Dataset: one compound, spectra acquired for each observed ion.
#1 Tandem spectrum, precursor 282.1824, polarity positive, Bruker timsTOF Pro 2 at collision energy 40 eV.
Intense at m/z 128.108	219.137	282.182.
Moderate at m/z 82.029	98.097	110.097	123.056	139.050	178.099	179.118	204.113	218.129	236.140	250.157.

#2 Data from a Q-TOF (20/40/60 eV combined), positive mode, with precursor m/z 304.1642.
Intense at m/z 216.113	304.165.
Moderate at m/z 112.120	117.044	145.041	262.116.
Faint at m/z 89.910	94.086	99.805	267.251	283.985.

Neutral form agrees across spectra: 281.1751 from 282.1824 as [M+H]+; 281.1750 from 304.1642 as [M+Na]+.
Molecular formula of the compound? C14H23N3O3
Annotate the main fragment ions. from the [M+H]+ precursor, 250.157 C13H20N3O2+; 204.113 C11H14N3O+; 128.108 C7H14NO+; 110.097 C7H12N+; 98.097 C6H12N+
Annotated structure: COCc1nc(OC)cc(N2CC(C)C(C)(CO)C2)n1
